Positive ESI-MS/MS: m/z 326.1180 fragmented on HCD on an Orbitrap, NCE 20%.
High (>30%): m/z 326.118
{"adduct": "[M+H]+", "neutral_mass": "325.1110", "candidate_formulas": "C15H15N7S (-0.7 ppm), C11H17F6NO3 (-1.7 ppm), C12H13F2N7O2 (+2.6 ppm), C12H21F2N3OS2 (+4.0 ppm), C10H19N3O9 (-4.3 ppm); 29 CHNOPSFCl formulas within 5 ppm", "formula": "C15H15N7S"}
